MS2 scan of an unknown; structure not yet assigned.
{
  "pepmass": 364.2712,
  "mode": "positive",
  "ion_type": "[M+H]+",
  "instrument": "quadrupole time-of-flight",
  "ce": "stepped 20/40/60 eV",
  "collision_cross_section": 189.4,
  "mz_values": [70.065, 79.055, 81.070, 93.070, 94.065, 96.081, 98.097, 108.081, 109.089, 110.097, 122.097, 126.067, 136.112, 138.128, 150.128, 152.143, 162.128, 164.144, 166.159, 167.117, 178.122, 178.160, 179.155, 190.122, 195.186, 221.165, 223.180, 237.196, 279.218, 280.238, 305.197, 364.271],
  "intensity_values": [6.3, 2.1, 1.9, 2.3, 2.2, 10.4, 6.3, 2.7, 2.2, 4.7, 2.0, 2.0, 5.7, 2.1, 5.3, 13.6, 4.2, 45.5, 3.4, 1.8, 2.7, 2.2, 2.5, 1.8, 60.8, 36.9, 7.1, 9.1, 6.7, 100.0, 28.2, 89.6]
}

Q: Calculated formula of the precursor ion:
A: C19H34N5O2+
Q: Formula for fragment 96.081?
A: C6H10N+
Q: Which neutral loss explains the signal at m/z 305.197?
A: C3H9N
Q: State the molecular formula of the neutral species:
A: C19H33N5O2
Q: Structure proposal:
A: Cc1noc(CN2CCC(C3CCCCCN3C(=O)NC(C)C)CC2)n1
Q: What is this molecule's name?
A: 2-{1-[(3-methyl-1,2,4-oxadiazol-5-yl)methyl]piperidin-4-yl}-N-(propan-2-yl)azepane-1-carboxamide
